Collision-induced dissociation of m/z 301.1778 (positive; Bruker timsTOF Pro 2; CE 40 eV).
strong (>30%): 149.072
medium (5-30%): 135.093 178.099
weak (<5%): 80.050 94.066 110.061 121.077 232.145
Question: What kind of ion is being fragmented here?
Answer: [M+H]+
Question: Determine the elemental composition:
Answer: C15H20N6O
Question: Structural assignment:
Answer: Cn1nc(C(=O)N2CCCC(n3ccnn3)C2)cc1C1CC1
Question: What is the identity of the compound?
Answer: 1-(5-cyclopropyl-1-methyl-1H-pyrazole-3-carbonyl)-3-(1H-1,2,3-triazol-1-yl)piperidine
